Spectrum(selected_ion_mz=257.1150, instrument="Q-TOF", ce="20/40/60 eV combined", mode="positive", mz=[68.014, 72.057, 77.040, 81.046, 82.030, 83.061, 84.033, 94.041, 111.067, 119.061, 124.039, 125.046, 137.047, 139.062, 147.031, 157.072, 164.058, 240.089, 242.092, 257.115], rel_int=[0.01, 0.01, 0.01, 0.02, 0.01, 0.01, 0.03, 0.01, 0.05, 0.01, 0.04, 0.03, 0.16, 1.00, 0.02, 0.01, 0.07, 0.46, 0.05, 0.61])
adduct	[M+H]+
neutral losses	CH3 (a methyl radical) to 242.092, H3N (ammonia) to 240.089
formula	C12H12N6O
name	N3-methyl-4-(3-phenyl-1,2,4-oxadiazol-5-yl)-1H-pyrazole-3,5-diamine
smiles	c1ccccc1-c1noc(-c2c(NC)n[nH]c2N)n1
